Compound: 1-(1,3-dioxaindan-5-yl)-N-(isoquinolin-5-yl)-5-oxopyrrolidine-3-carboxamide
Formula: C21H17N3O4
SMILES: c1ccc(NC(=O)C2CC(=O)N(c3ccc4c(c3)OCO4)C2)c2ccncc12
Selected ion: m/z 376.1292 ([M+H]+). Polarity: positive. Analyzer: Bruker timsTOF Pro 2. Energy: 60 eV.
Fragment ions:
129.058 173 C9H7N+
144.069 516 C9H8N2+
145.076 318 C9H9N2+
146.061 255 C9H8NO+
150.056 526 C8H8NO2+
171.056 574 C10H7N2O+
199.087 999 C12H11N2O+
CCS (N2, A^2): 190.3
